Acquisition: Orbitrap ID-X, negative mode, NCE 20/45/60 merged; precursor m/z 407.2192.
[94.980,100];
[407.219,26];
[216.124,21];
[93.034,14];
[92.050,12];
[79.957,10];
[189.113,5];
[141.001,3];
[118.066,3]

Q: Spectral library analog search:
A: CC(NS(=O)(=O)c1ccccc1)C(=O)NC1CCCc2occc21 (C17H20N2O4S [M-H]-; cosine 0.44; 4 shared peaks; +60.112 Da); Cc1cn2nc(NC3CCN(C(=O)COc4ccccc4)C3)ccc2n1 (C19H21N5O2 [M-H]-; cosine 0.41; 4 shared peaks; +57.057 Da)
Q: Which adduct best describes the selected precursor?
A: [M-H]-
Q: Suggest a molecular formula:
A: C22H28N6O2
Q: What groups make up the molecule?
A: amide; benzene ring; piperazine; pyrimidine
Q: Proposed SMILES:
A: CCCc1cc(N2CCN(C(=O)C(C)Oc3ccccc3)CC2)nc2nnc(C)n12
Q: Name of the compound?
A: 1-(4-{3-METHYL-5-PROPYL-[1,2,4]TRIAZOLO[4,3-A]PYRIMIDIN-7-YL}PIPERAZIN-1-YL)-2-PHENOXYPROPAN-1-ONE
